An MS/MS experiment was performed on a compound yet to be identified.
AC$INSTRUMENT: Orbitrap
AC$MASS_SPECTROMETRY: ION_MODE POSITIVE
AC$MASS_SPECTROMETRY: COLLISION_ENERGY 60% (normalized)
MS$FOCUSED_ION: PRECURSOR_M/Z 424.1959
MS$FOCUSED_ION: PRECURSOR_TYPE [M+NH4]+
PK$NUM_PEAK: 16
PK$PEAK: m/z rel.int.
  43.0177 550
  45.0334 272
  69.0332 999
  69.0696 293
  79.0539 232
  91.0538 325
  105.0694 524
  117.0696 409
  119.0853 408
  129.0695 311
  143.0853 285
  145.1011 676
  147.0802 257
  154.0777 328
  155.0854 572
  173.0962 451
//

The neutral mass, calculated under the [M+NH4]+ assumption, is 424.1959 - 18.0338 = 406.1621 Da.
Mass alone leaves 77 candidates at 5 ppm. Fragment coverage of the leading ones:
C20H21F3N4O2 +1.0 ppm, 100%
C15H19FN10O3 -1.2 ppm, 100%
C18H18N10O2 +1.6 ppm, 100%
C22H27FO4S +1.6 ppm, 100%
C21H26O8 -1.7 ppm, 100%
Parsimony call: C21H26O8 (-1.7 ppm, RDBE 9) beats C18H18N10O2, which covers the fragments equally but needs more heteroatom kinds.
Peak-by-peak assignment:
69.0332 C4H5O+, loss of C17H25NO7
45.0334 C2H5O+, loss of C19H25NO7
43.0177 C2H3O+, loss of C19H27NO7
Give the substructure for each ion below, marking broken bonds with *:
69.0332 *C(=O)C(=C)C
NP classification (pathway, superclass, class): Terpenoids; Sesquiterpenoids
Organism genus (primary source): Calea
The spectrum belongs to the C21H26O8 compound C=C(C)C(=O)OC1C2C(=C)C(=O)OC2CC(C)C=CC(=O)C(C)(O)C1OC(C)=O.
